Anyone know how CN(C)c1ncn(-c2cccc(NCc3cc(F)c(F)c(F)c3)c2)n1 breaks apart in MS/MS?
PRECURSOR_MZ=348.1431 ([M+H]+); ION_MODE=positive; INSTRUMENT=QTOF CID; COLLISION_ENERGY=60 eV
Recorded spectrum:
105.0472/0.316,106.0565/0.439,133.0671/0.985,145.0267/1.000,161.0833/0.478,176.1065/0.334,188.0939/0.305,203.1174/0.468
